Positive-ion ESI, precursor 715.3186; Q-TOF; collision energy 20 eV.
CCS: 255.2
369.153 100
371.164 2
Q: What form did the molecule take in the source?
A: [2M+Na]+
Q: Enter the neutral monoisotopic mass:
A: 346.1641
Q: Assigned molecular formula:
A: C17H22N4O4
Q: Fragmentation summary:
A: 369.153 C17H22N4NaO4+
